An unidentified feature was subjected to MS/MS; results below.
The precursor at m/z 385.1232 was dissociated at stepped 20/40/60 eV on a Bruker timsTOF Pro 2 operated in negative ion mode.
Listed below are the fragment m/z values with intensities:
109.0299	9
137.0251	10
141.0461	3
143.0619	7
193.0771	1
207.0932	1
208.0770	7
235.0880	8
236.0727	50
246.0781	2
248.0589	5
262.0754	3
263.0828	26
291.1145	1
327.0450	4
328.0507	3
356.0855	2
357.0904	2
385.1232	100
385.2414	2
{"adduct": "[M-H]-", "formula": "C20H22N2O4S", "groups": "aniline nitrogen; sulfonamide; benzene ring; pyridine", "smiles": "CCOc1cc(S(=O)(=O)Nc2cnc3ccccc3c2)c(OCC)cc1C", "name": "2,5-diethoxy-4-methyl-N-(quinolin-3-yl)benzene-1-sulfonamide"}
